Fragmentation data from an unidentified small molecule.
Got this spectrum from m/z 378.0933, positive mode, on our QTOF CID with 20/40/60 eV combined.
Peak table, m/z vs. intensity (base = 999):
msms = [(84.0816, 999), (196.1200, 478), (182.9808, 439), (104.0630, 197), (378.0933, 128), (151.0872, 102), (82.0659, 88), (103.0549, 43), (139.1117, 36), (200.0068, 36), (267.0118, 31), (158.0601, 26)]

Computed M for [M+H]+: 378.0933 - 1.0073 = 377.0860
The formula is C16H20BrN5O (+2.4 ppm, RDBE 9).
Candidate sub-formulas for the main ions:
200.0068 C8H11BrN+, loss of C8H10N4O
196.1200 C8H14N5O+, loss of C8H7Br
182.9808 C8H8Br+, loss of C8H13N5O
104.0630 C8H8+, loss of C8H13BrN5O
103.0549 C8H7+, loss of C8H14BrN5O
84.0816 C5H10N+, loss of C11H11BrN4O; tetrahydropyridinium (piperidine type)
82.0659 C5H8N+, loss of C11H13BrN4O
ID: CC(NC(=O)c1cn(C2CCNCC2)nn1)c1ccccc1Br  FORMULA: C16H20BrN5O
